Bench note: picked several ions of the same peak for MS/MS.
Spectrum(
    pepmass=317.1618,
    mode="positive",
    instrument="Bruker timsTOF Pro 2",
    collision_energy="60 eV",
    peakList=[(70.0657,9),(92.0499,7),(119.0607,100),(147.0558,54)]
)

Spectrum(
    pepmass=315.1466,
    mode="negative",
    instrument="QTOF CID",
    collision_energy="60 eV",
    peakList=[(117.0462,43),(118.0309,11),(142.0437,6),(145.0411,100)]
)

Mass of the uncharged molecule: 316.1545 from 317.1618 as [M+H]+; 316.1539 from 315.1466 as [M-H]-.
FORMULA: C16H20N4O3
FRAGMENTS: from the [M+H]+ precursor, 147.0558 C8H7N2O+, 119.0607 C7H7N2+, 92.0499 C6H6N+, 70.0657 C4H8N+
SMILES: CN(C)C(=O)C1CCCN1C(=O)Cn1c(=O)[nH]c2ccccc21
NAME: N,N-dimethyl-1-[2-(2-oxo-2,3-dihydro-1H-1,3-benzodiazol-1-yl)acetyl]pyrrolidine-2-carboxamide
